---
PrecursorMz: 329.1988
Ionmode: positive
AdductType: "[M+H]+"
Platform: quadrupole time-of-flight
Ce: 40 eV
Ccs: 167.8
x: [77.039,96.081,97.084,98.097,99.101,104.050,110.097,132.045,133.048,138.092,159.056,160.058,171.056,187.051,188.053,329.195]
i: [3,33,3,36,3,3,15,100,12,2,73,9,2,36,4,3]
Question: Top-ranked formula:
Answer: C18H24N4O2
Question: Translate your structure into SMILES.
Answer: CN(C)CC1CCN(C(=O)Cn2ncc(=O)c3ccccc32)CC1
